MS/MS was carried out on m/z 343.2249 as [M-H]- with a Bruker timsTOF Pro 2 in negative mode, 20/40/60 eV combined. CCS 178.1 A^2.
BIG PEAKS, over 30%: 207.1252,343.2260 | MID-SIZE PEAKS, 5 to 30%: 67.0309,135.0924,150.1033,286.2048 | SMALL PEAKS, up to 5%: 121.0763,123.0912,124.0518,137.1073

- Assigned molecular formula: C18H28N6O
- Structural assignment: C1CCN(Cc2c[nH]nc2C(C)(C)C)CC1n1ccc(C(=O)NC)n1
